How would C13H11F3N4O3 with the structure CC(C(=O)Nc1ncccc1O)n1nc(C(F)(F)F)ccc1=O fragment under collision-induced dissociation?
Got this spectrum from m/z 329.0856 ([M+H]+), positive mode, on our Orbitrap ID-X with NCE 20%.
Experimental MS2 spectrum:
111.0551   74 "C5H7N2O+" | 165.0269   7 "C5H4F3N2O+" | 191.0426   46 "C7H6F3N2O+" | 219.0375   100 "C8H6F3N2O2+" | 311.0747   3 "C13H10F3N4O2+" | 329.0853   32 "C13H12F3N4O3+"
